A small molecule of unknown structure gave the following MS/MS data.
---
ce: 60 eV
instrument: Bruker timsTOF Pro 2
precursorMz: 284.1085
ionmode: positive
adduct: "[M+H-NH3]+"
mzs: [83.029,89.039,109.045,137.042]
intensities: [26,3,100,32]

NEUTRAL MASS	300.1274
FRAGMENTS	109.045 C7H6F+; 89.039 C7H5+
FORMULA	C17H17FN2O2
SMILES	Cc1cc(C(=O)NC(C)(C(N)=O)c2ccccc2)ccc1F
NAME	2-[(4-fluoro-3-methylphenyl)formamido]-2-phenylpropanamide
